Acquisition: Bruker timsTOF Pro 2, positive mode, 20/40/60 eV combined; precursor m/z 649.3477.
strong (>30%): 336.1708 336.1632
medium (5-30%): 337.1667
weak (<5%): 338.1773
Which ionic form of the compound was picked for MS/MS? [2M+Na]+. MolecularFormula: C18H23N3O2. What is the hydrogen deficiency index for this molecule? 9.
